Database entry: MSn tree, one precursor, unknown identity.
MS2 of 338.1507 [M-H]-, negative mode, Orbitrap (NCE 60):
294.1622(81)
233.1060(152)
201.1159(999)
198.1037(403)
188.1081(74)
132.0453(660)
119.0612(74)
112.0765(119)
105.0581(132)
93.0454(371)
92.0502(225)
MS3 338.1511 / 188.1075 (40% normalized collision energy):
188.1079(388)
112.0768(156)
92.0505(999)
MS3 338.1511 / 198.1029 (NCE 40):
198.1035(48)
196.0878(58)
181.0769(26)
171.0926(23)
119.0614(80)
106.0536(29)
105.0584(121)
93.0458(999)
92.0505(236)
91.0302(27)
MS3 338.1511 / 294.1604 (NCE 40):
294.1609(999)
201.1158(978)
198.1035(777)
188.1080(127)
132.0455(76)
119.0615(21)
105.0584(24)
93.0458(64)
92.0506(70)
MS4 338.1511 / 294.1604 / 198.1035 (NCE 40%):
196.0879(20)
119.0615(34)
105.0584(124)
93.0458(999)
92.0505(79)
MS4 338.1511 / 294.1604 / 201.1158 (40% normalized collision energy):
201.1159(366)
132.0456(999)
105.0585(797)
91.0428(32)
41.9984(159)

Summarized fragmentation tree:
C19H20N3O3-, minus C7H6N2O2 gives C12H14NO-
C19H20N3O3-, minus C7H8O3 gives C12H12N3-
C19H20N3O3-, minus CO2 gives C18H20N3O-, minus C6H8O gives C12H12N3-
C19H20N3O3-, minus CO2 gives C18H20N3O-, minus C5H5N2 gives C13H15NO-
Formula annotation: C19H21N3O3. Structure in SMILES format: c1cc(CNc2cccc(C(=O)O)n2)cc(NC(=O)C2CCCC2)c1.
